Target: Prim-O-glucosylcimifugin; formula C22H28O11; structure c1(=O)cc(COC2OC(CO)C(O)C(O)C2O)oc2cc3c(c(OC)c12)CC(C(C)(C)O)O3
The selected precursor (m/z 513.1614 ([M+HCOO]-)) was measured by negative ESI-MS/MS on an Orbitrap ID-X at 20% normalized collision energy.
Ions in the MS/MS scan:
MID [5-30%]: m/z 161.045 [C6H9O5-]; 513.157
HIGH [30-100%]: m/z 44.998 [CHO2-]; 467.154 [C22H27O11-]
